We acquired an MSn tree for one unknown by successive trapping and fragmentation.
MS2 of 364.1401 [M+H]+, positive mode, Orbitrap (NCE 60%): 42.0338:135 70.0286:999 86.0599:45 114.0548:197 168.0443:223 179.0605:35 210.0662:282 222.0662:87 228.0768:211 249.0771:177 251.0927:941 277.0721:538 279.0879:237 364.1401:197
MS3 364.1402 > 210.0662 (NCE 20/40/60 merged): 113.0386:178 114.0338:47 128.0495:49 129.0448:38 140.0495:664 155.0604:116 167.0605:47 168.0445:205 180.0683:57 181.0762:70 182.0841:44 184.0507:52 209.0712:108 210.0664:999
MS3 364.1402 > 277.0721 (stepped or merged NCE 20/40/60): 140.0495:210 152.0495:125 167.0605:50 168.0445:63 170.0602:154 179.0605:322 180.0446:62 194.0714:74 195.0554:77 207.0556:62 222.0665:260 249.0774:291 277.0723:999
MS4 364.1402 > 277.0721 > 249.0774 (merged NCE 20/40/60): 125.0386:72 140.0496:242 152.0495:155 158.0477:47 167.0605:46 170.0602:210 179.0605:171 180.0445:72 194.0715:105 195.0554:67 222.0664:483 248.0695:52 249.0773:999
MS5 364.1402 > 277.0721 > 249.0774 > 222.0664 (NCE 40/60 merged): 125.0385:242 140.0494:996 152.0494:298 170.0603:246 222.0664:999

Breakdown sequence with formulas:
C19H18N5O3+ -(C7H10N2O2)-> C12H8N3O+
C19H18N5O3+ -(C4H9NO)-> C15H9N4O2+ -(CO)-> C14H9N4O+ -(CHN)-> C13H8N3O+
FORMULA: C19H17N5O3
SMILES: Nc1nc2cc(-c3ccc4ncc(C(=O)N5CCOCC5)n4c3)ccc2o1
NAME: Serabelisib
